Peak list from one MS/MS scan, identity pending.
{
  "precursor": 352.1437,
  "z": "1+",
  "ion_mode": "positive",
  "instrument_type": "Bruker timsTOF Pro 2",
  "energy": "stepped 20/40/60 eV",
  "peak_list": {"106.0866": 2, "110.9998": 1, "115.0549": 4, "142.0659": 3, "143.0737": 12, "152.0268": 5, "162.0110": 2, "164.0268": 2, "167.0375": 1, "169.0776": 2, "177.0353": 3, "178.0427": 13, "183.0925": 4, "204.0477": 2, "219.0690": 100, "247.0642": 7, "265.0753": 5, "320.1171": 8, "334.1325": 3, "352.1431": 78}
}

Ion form [M+H]+; neutral M computed as 352.1437 - 1.0073 = 351.1364.
Taking C17H22ClN3O3 from the 65 candidates at 10 ppm (+4.1 ppm error, RDBE 8).
Interpreting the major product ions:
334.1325 C17H21ClN3O2+, loss of water (H2O)
320.1171 C16H19ClN3O2+, loss of methanol (CH4O)
247.0642 C13H12ClN2O+, loss of C4H11NO2
219.0690 C12H12ClN2+, loss of C5H11NO3
183.0925 C12H11N2+, loss of C5H12ClNO3
Fragment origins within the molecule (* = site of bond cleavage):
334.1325 *CC(COC)NC(=O)Cc1c(C)nn(-c2ccc(Cl)cc2)c1C
247.0642 *C(=O)Cc1c(C)nn(-c2ccc(Cl)cc2)c1C
219.0690 *Cc1c(C)nn(-c2ccc(Cl)cc2)c1C
183.0925 *Cc1c(C)nn(-c2ccc(*)cc2)c1C
Solution: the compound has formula C17H22ClN3O3 and SMILES COCC(CO)NC(=O)Cc1c(C)nn(-c2ccc(Cl)cc2)c1C.
